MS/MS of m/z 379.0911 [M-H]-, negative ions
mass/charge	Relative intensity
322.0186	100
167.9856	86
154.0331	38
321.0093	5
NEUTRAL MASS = 380.0961
FORMULA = C18H21ClN2O3S
FRAGMENTS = 322.0186 C14H11ClN2O3S-, 167.9856 C7H3ClNO2-, 154.0331 C7H8NOS-
SMILES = CC(C)COc1ccc(NC(=O)c2cnc(C3CCCO3)s2)cc1Cl
INSTRUMENT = Bruker timsTOF Pro 2
COLLISION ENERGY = 40 eV
CCS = 201.8
